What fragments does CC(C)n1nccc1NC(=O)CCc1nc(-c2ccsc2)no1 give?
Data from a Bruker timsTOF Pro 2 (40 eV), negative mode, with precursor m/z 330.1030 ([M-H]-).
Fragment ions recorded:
dominant (30-100%) at m/z 82.0419 [C3H4N3-].
intermediate (5-30%) at m/z 136.0517 [C6H6N3O-] / 124.0888 [C6H10N3-].
minor (0-5%) at m/z 98.0250.
